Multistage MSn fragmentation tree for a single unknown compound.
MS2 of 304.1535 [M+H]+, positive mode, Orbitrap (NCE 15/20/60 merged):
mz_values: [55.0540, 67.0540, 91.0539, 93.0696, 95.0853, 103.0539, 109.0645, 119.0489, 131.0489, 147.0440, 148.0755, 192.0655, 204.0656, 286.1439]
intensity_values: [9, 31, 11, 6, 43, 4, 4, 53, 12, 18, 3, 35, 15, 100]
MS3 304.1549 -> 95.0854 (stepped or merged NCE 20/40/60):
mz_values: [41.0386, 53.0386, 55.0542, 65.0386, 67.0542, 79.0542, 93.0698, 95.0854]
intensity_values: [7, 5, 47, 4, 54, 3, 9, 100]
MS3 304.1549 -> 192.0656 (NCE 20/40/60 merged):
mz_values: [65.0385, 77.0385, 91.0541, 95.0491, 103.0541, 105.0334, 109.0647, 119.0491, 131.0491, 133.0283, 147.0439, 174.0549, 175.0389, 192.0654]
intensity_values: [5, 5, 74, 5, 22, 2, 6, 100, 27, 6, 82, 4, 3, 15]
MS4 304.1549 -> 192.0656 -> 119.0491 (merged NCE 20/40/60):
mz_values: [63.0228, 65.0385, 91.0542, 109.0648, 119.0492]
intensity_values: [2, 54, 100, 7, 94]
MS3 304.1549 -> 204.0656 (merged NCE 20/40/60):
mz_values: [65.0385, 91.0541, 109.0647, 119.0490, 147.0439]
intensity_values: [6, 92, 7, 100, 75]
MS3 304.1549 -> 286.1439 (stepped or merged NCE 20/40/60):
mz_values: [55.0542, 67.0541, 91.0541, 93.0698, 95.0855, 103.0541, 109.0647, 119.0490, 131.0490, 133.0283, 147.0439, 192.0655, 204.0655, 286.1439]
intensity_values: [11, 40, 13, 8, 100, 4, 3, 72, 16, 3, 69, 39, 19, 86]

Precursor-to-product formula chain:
C17H22NO4+ -(C10H11NO4)-> C7H11+
C17H22NO4+ -(C7H12O)-> C10H10NO3+ -(C2H3NO2)-> C8H7O+
C17H22NO4+ -(C6H12O)-> C11H10NO3+
C17H22NO4+ -(H2O)-> C17H20NO3+
From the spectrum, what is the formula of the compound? C17H21NO4. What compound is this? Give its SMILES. O=C1OC(C(=O)NCC2(O)CCCCC2)Cc2ccccc21.
